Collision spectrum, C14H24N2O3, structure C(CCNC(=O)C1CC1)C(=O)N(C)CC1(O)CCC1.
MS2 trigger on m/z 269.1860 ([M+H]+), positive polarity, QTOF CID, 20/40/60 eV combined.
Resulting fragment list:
[69.0339, 369] | [86.0605, 115] | [87.0446, 74] | [98.0969, 699] | [100.0762, 199] | [116.1076, 260] | [154.0867, 309] | [166.1234, 209] | [183.1496, 107] | [184.1337, 283] | [251.1762, 999] | [269.1863, 292]
